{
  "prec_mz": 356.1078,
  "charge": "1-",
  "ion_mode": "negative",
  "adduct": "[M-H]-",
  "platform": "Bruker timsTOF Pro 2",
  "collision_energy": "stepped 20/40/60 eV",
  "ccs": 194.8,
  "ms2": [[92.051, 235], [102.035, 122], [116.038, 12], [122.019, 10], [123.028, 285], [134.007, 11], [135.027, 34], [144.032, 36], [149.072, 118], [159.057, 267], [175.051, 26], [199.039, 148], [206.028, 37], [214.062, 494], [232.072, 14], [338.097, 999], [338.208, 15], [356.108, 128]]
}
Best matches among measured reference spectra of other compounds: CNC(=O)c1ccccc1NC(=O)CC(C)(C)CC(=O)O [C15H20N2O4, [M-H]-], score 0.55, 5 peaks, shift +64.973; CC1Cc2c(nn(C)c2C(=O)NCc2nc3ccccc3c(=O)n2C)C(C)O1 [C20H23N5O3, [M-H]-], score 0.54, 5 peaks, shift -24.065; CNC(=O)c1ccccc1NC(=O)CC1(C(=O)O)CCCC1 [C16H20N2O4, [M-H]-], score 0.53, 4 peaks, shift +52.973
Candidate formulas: C18H19N3O3S (+1.0 ppm), C13H22F3N3OS2 (-1.6 ppm), C16H21FNO5P (+2.6 ppm), C12H21ClF5NO3 (+5.8 ppm), C20H17F2NO3 (-7.2 ppm); 85 CHNOPSFCl formulas within 10 ppm
Which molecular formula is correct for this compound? C18H19N3O3S
What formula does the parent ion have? C18H18N3O3S-
Structural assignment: CNC(=O)c1ccccc1NC(=O)CNC(=O)c1cc2c(s1)CCC2
